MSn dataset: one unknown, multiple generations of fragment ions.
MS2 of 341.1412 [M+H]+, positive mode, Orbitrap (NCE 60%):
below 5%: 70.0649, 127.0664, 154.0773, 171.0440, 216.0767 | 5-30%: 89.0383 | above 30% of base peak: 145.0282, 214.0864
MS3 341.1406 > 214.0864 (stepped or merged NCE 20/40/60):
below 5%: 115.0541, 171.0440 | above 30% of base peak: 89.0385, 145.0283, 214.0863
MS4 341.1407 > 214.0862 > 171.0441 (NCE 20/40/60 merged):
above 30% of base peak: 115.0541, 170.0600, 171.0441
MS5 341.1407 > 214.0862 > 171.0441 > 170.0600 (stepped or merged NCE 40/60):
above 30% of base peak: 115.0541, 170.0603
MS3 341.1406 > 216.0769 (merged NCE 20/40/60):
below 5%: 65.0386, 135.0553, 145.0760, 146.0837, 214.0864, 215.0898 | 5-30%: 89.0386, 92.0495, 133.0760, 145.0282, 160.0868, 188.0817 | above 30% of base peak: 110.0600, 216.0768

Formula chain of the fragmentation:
C18H18FN4O2+ -(C5H6FN3)-> C13H12NO2+ -(C2H5N)-> C11H7O2+
Q: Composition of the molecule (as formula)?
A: C18H17FN4O2
Q: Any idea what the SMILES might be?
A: Cc1ncnc(N2CCN(C(=O)c3cc4ccccc4o3)CC2)c1F
